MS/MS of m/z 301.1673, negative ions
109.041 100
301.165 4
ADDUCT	[M-H]-
NEUTRAL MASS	302.1743
CANDIDATE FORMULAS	C16H22N4O2 (+1.0 ppm), C14H27N2O3P (-4.5 ppm), C15H27ClN2O2 (-5.1 ppm); 17 CHNOPSFCl formulas within 10 ppm
FORMULA	C16H22N4O2
GROUPS	amide; pyridine; pyrazole
NAME	2-[3,5-dimethyl-1-(2-methylpropyl)-1H-pyrazol-4-yl]-N-(3-hydroxypyridin-2-yl)acetamide
SMILES	Cc1nn(CC(C)C)c(C)c1CC(=O)Nc1ncccc1O
INSTRUMENT	Bruker timsTOF Pro 2
COLLISION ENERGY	20/40/60 eV combined
CCS	176.0
